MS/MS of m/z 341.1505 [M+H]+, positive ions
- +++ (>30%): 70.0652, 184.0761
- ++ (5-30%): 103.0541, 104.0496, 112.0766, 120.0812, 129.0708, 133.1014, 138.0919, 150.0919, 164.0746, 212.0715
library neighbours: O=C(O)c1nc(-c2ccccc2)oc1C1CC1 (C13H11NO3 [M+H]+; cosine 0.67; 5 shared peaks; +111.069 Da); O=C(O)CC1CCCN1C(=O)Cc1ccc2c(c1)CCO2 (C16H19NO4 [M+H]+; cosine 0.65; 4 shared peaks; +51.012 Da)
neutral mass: 340.1423
formula: C19H20N2O4
smiles: CC(=O)N1CCC(OC(=O)c2nc(-c3ccccc3)oc2C2CC2)C1
instrument: Bruker timsTOF Pro 2
collision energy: 40 eV
ccs: 177.6
